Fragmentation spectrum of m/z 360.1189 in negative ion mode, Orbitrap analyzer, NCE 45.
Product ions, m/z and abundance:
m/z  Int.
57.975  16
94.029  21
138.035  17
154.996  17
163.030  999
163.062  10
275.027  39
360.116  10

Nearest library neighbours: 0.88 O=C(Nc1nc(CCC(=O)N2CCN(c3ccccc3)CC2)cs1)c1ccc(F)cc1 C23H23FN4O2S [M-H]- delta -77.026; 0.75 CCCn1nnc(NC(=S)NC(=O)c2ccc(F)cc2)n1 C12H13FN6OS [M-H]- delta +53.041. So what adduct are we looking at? [M-H]-. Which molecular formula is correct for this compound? C18H20FN3O2S. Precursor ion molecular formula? C18H19FN3O2S-. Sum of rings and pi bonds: 10. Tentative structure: O=C(CCc1csc(NC(=O)c2ccc(F)cc2)n1)NC1CCCC1.
